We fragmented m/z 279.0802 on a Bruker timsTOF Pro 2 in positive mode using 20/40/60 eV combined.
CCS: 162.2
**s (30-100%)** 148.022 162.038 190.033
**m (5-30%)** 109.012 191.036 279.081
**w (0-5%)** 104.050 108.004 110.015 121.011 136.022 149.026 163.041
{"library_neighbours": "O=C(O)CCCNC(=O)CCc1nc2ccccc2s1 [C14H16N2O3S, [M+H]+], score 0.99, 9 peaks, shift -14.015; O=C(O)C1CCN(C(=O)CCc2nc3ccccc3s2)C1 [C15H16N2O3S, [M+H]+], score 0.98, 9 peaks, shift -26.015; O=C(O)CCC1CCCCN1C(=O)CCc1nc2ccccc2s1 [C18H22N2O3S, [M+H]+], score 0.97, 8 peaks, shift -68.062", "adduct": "[M+H]+", "candidate_formulas": "C13H14N2O3S (+1.5 ppm), C11H16F2N2S2 (+2.3 ppm), C18H11FO2 (-5.0 ppm), C8H14F4N2O2S (+6.2 ppm), C11H11FN6S (-7.4 ppm); 41 CHNOPSFCl formulas within 10 ppm", "formula": "C13H14N2O3S", "fragments": "190.033 C10H8NOS+, 162.038 C9H8NS+, 148.022 C8H6NS+", "name": "methyl 2-[3-(1,3-benzothiazol-2-yl)propanamido]acetate", "smiles": "COC(=O)CNC(=O)CCc1nc2ccccc2s1"}
